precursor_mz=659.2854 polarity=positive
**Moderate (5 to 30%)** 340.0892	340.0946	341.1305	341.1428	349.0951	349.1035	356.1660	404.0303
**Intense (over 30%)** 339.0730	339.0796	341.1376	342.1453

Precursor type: [2M+Na]+
Chemical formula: C19H18N4O
What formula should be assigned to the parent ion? C38H36N8NaO2+
Determine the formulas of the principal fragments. 341.1376 C19H18N4NaO+
Instrument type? Bruker timsTOF Pro 2
Collision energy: 40 eV
CCS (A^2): 238.0
